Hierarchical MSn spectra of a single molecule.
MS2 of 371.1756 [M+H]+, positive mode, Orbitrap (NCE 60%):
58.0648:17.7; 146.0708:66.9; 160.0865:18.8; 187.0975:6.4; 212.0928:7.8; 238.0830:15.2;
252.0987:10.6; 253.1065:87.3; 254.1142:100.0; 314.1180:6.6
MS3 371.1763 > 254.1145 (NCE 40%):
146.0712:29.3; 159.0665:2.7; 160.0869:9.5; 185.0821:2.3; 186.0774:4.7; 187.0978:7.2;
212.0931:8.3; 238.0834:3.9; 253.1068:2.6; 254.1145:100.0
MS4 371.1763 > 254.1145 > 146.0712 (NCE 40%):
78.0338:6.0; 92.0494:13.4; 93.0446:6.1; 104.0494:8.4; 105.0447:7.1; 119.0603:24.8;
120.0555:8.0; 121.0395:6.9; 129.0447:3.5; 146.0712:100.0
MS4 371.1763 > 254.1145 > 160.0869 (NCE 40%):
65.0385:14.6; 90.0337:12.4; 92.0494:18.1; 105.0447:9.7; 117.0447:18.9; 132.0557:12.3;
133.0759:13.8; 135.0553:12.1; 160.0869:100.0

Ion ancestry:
C17H23N8S+ -(C5H11NS)-> C12H12N7+ -(C4H4N4)-> C8H8N3+
C17H23N8S+ -(C5H11NS)-> C12H12N7+ -(C3H2N4)-> C9H10N3+
FORMULA	C17H22N8S
SMILES	CCSc1nc2ncc(-c3ccnc(N4CCN(C)CC4)n3)c(C)n2n1
